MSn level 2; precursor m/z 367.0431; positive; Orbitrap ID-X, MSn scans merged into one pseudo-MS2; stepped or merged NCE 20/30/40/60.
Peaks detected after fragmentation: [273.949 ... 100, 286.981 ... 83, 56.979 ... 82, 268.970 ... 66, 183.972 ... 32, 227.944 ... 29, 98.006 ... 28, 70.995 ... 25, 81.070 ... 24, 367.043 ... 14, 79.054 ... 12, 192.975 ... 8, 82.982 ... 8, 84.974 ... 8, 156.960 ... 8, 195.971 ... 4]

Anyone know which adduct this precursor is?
[M+H-H2O]+
What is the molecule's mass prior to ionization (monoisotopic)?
384.0466
m/z 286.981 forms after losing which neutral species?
C6H8
What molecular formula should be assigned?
C17H18Cl2N2O2S
Degree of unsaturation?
9
Predicted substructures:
amide, alcohol, benzene ring, thiazole, aryl chloride
Q: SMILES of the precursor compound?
CN(CC1(O)CCCC1)C(=O)c1csc(-c2ccc(Cl)cc2Cl)n1
